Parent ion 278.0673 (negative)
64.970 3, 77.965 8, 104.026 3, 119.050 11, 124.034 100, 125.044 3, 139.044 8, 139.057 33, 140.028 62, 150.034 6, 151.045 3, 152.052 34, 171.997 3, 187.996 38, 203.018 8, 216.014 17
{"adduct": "[M-H]-", "formula": "C11H15F2NO3S", "fragments": "216.014 C8H7FNO3S-; 139.057 C8H8FO-; 119.050 C8H7O-", "smiles": "COc1ccc(S(=O)(=O)NCCCF)c(C)c1F", "name": "3-fluoro-N-(3-fluoropropyl)-4-methoxy-2-methylbenzene-1-sulfonamide", "instrument": "Bruker timsTOF Pro 2", "collision_energy": "40 eV", "ccs": "158.2"}
